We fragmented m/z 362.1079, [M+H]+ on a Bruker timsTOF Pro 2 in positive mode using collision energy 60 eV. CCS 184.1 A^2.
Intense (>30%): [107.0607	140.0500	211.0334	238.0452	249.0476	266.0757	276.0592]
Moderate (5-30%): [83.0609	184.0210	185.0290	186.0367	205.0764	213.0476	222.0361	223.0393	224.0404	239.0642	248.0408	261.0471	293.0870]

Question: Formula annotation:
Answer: C19H15N5OS
Question: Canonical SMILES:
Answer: Cc1nc(O)c2c(n1)CN(c1ncnc3scc(-c4ccccc4)c13)C2
Question: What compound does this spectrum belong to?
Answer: 2-methyl-6-{5-phenylthieno[2,3-d]pyrimidin-4-yl}-5H,6H,7H-pyrrolo[3,4-d]pyrimidin-4-ol
